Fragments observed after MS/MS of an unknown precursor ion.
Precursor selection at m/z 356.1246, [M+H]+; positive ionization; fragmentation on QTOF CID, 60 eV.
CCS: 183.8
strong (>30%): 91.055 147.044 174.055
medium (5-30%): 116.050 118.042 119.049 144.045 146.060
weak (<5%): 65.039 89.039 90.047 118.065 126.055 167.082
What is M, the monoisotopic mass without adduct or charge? 355.1168
Precursor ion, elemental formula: C18H18N3O5+
Give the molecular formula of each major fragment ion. 174.055 C10H8NO2+; 147.044 C9H7O2+; 146.060 C9H8NO+; 144.045 C9H6NO+; 119.049 C8H7O+; 118.065 C8H8N+; 116.050 C8H6N+; 91.055 C7H7+
Peak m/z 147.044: C9H7O2+
Product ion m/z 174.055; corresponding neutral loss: C8H10N2O3
What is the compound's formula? C18H17N3O5
Unsaturation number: 12
functional_groups: amide, imide, benzene ring, pyrrolidine
Structure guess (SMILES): Cc1ccc2c(c1)C(=O)N(CC(=O)N1CC3C(=O)N(C)C(=O)C3C1)C2=O
